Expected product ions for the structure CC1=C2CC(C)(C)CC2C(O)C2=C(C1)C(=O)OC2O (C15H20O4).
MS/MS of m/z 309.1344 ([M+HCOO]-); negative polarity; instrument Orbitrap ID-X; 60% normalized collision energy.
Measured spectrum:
201.1276, 24 C14H17O- | 177.1279, 25 C12H17O- | 175.1120, 21 C12H15O- | 164.0473, 10 C9H8O3- | 145.0651, 12 C10H9O- | 121.0657, 21 C8H9O- | 120.0577, 68 C8H8O- | 44.9978, 100 CHO2-
